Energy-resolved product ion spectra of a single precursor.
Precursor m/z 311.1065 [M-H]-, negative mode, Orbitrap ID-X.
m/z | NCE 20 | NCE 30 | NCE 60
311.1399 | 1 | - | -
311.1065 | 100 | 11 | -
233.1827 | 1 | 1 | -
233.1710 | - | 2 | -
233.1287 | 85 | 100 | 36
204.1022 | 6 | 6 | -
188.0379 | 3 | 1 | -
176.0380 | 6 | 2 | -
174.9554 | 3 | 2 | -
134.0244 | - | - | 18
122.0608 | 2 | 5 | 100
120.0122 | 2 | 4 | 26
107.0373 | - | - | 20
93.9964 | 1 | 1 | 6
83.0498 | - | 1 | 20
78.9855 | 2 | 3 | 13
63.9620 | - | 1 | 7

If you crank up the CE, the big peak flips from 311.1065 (C14H19N2O4S-) to 122.0608 (C7H8NO-).
1. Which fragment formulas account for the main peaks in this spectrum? 233.1287 C13H17N2O2-; 134.0244 C7H4NO2-; 122.0608 C7H8NO-; 120.0122 C3H6NO2S-; 107.0373 C6H5NO-; 83.0498 C5H7O-; 78.9855 CH3O2S-
2. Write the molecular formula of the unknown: C14H20N2O4S
3. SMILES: COc1ccccc1NC(=O)C1CCCN(S(C)(=O)=O)C1
